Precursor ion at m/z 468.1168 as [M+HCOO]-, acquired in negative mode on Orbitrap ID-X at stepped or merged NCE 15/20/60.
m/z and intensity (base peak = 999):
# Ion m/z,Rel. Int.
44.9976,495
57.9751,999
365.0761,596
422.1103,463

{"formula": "C21H21N5OS2", "smiles": "CC(=O)CSc1nnc(-c2sc3nc(C)cc(C)c3c2N)n1Cc1ccccc1"}
